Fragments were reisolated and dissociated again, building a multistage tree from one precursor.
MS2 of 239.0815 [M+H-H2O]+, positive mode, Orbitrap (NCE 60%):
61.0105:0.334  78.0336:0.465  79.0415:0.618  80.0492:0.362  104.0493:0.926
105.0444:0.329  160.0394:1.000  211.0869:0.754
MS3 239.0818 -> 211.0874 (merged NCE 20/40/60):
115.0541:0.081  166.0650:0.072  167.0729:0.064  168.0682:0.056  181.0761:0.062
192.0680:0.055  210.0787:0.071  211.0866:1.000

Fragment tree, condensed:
C14H11N2O2+ -(CO)-> C13H11N2O+
What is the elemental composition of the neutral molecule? C14H12N2O3
SMILES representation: Cc1cccc(C(=O)O)c1NC(=O)c1ccncc1
